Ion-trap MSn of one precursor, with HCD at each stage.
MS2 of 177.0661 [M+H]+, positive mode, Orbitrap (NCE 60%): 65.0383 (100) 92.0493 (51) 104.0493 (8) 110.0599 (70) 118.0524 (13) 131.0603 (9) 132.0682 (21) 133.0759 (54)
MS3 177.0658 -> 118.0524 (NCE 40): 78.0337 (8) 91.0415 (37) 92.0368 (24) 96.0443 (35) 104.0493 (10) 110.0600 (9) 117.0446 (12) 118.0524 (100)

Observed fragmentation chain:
C9H9N2O2+ -(C2H3O2)-> C7H6N2+
formula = C9H8N2O2
name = 6-methylimidazo[1,2-a]pyridine-3-carboxylic acid
smiles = c1c(C)ccc2ncc(C(=O)O)n12
